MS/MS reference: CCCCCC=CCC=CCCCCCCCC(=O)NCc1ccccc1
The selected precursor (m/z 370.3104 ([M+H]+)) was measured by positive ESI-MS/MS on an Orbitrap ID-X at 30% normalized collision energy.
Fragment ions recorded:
peak_mz=55.0543, abundance=2, assignment=C4H7+; peak_mz=69.0700, abundance=5, assignment=C5H9+; peak_mz=81.0701, abundance=4, assignment=C6H9+; peak_mz=83.0857, abundance=4, assignment=C6H11+; peak_mz=91.0544, abundance=100, assignment=C7H7+; peak_mz=95.0858, abundance=4, assignment=C7H11+; peak_mz=97.1014, abundance=3, assignment=C7H13+; peak_mz=106.0654, abundance=3, assignment=C7H8N+; peak_mz=108.0811, abundance=16, assignment=C7H10N+; peak_mz=109.1015, abundance=3, assignment=C8H13+; peak_mz=190.1237, abundance=2, assignment=C12H16NO+; peak_mz=370.3129, abundance=2, assignment=C25H40NO+
